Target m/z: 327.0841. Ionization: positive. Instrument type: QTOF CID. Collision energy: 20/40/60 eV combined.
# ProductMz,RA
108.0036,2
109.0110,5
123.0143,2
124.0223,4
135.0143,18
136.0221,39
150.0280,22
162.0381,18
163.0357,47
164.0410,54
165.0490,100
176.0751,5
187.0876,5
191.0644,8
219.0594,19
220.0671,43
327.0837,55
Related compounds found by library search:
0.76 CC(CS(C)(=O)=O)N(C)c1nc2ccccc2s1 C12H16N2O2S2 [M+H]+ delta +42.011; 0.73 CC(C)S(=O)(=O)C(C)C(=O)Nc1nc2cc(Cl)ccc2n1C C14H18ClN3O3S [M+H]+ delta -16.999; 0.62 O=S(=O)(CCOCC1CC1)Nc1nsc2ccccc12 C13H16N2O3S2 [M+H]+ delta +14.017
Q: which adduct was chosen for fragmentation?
[M+H]+
Possible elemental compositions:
C14H15F5OS (+1.4 ppm), C13H14F4O5 (-2.8 ppm), C14H18N2O3S2 (+2.9 ppm), C14H13ClF2N4O (+6.8 ppm); 83 CHNOPSFCl formulas within 10 ppm
Based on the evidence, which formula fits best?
C14H18N2O3S2
Deduce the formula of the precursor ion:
C14H19N2O3S2+
Which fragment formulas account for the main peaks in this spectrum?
220.0671 C11H12N2OS+, 219.0594 C11H11N2OS+, 165.0490 C8H9N2S+, 164.0410 C8H8N2S+, 136.0221 C7H6NS+
Sum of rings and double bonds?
7
What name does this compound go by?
N-(1,3-benzothiazol-2-yl)-N-methyl-2-(propane-1-sulfonyl)propanamide
Structure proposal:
CCCS(=O)(=O)C(C)C(=O)N(C)c1nc2ccccc2s1
